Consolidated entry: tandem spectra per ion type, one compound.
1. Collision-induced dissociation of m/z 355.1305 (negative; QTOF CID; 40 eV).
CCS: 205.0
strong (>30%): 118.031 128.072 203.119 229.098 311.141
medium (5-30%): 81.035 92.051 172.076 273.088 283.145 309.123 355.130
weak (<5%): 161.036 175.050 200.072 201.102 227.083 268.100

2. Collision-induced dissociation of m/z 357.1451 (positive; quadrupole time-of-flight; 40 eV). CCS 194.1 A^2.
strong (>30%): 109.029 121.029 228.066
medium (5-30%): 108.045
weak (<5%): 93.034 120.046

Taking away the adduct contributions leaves 356.1378 from 355.1305 as [M-H]-; 356.1378 from 357.1451 as [M+H]+.
- Predicted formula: C19H20N2O5
- What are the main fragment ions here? from the [M-H]- precursor, 311.141 C18H19N2O3-, 229.098 C13H13N2O2-, 203.119 C12H15N2O-, 128.072 C6H10NO2-, 118.031 C7H4NO-
- Best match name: 1-[4-(5-methylfuran-2-amido)benzoyl]piperidine-4-carboxylic acid
- Translate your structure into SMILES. Cc1ccc(C(=O)Nc2ccc(C(=O)N3CCC(C(=O)O)CC3)cc2)o1
